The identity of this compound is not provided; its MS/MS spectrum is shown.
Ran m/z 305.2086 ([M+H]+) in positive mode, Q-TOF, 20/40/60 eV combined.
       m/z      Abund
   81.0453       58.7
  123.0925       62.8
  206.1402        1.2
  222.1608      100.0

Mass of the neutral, [M+H]+ basis: 305.2086 - 1.0073 = 304.2013 Da
13 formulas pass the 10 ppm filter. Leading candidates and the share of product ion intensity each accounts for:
C15H24N6O +0.5 ppm, 100%
C12H25FN6O2 -3.2 ppm, 99%
C13H29N4O2P -4.9 ppm, 55%
Parsimony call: C15H24N6O (+0.5 ppm, RDBE 7) beats C12H25FN6O2, which covers the fragments equally but needs more heteroatom kinds.
Sub-formulas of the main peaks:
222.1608 C12H20N3O+, loss of C3H5N3
123.0925 C7H11N2+, loss of C8H14N4O
81.0453 C4H5N2+, loss of C11H20N4O
Bond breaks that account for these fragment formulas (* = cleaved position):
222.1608 *C1CC(OC)CN1Cc1ccnn1C(C)C
123.0925 *Cc1ccnn1C(C)C
81.0453 *Cc1ccnn1*
Candidate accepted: COC1CC(c2nncn2C)N(Cc2ccnn2C(C)C)C1, C15H24N6O.
